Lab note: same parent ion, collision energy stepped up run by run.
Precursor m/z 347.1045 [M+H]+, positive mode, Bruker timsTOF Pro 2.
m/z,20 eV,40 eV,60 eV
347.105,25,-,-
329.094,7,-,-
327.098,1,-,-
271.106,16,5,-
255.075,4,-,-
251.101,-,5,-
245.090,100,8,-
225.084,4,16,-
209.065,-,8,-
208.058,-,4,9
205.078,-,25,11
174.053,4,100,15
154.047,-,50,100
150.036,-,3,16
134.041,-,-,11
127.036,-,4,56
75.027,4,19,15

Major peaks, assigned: 271.106 C13H14F3N2O+, 245.090 C11H12F3N2O+, 174.053 C8H7F3N+, 75.027 C3H7S+. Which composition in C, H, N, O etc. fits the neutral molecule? C15H17F3N2O2S. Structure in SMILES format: CSC(C)C(=O)NC1CCN(c2ccccc2C(F)(F)F)C1=O. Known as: 2-(methylsulfanyl)-N-{2-oxo-1-[2-(trifluoromethyl)phenyl]pyrrolidin-3-yl}propanamide.
